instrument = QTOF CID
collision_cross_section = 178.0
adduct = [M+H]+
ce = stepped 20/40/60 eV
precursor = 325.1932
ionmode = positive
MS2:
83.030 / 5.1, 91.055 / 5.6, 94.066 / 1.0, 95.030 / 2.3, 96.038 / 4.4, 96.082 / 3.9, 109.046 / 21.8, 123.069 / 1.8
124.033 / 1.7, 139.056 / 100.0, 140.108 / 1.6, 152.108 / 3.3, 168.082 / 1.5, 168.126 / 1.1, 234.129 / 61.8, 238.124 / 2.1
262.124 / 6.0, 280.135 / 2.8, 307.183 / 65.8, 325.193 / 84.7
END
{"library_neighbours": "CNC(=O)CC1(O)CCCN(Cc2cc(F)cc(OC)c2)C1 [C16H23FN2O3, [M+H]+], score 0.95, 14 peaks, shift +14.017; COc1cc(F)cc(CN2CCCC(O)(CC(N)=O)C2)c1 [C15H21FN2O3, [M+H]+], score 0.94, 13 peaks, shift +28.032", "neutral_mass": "324.1849", "candidate_formulas": "C10H25FN8OS (+1.0 ppm), C17H25FN2O3 (+3.1 ppm), C15H22F2N6 (-4.6 ppm), C10H28N8S2 (-5.9 ppm), C12H23F3N6O (-8.1 ppm); 28 CHNOPSFCl formulas within 10 ppm", "formula": "C17H25FN2O3", "precursor_ion": "C17H26FN2O3+", "rdbe": "6", "groups": "amide, alcohol, methoxy, tertiary amine, benzene ring, piperidine, aryl fluoride", "smiles": "COc1cc(F)cc(CN2CCCC(O)(CC(=O)N(C)C)C2)c1", "name": "2-{1-[(3-fluoro-5-methoxyphenyl)methyl]-3-hydroxypiperidin-3-yl}-N,N-dimethylacetamide"}
